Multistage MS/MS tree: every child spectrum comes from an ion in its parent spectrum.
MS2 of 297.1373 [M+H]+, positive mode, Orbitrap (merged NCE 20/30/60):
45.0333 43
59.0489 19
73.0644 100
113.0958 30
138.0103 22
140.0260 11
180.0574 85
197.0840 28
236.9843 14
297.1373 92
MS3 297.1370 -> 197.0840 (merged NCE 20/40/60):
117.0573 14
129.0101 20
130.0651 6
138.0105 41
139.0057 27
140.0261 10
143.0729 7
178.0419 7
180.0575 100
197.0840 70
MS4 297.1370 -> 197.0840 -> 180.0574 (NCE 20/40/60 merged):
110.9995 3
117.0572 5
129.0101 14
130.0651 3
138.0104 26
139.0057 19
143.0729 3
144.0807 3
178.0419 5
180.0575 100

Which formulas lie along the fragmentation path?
C15H22ClN2O2+ -(C5H8O2)-> C10H14ClN2+ -(H3N)-> C10H11ClN+
FORMULA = C15H21ClN2O2
SMILES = COCC(C)C(=O)NC1CCN(c2ccc(Cl)cc2)C1
